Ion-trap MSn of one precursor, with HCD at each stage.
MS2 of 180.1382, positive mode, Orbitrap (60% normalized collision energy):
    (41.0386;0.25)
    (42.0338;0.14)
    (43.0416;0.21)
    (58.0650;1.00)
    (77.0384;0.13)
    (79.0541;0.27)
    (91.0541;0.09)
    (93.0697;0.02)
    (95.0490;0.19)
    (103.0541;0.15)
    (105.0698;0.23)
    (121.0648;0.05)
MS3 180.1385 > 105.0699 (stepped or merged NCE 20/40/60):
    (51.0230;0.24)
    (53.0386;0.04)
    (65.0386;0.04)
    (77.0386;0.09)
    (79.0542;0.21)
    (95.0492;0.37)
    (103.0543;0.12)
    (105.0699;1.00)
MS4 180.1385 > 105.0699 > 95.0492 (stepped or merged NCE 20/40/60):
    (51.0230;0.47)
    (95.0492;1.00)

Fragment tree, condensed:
C11H18NO+ -(C3H9NO)-> C8H9+
Q: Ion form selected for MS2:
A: [M+H]+
Q: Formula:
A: C11H17NO
Q: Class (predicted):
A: Benzenoids / Phenol ethers
Q: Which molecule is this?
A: Mexiletine
Q: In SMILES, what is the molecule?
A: Cc1cccc(C)c1OCC(C)N
